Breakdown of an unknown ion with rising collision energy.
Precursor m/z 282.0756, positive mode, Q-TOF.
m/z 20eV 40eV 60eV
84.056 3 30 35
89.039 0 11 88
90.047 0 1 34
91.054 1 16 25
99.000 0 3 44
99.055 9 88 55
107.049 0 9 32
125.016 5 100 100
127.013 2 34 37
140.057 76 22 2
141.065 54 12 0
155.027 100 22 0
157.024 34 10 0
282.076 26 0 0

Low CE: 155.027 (C8H8ClO+) most intense. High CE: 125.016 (C7H6Cl+) most intense.
- Ion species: [M+H]+
- Top-ranked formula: C11H12ClN5O2
- Structural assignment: Cc1cc(Cl)ccc1OCC(=O)Nc1nnn(C)n1
